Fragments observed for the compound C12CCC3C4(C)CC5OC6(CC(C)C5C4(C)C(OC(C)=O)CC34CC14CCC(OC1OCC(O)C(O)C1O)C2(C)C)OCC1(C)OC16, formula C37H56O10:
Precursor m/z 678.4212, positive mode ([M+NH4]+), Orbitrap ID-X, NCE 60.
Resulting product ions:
High (>30%): 57.0337,67.0542,73.0285,81.0701,91.0546,93.0700,95.0494,95.0858,105.0701,107.0858,119.0861,121.1017,123.0810,133.1019,145.1016,147.1173,157.1020,159.1182,171.1176,173.1333
